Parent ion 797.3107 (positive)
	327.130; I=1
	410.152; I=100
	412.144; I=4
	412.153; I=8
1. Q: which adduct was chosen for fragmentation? [2M+Na]+
2. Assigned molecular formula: C20H25N3O3S
3. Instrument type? Bruker timsTOF Pro 2
4. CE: 40 eV
5. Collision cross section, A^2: 271.1
